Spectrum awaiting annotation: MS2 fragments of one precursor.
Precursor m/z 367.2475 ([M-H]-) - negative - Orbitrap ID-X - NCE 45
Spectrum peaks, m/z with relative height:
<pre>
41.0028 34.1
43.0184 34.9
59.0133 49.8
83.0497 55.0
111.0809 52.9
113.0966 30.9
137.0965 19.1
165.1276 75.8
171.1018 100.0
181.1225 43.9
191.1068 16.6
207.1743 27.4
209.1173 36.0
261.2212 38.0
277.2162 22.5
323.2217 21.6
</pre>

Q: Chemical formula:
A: C21H36O5
Q: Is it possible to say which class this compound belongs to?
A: Lipids and lipid-like molecules > Fatty Acyls > Eicosanoids
Q: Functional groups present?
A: carboxylic acid, alcohol
Q: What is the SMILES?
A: CCCCCC(C)(O)C=CC1C(O)CC(O)C1CC=CCCCC(=O)O
Q: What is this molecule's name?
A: Carboprost
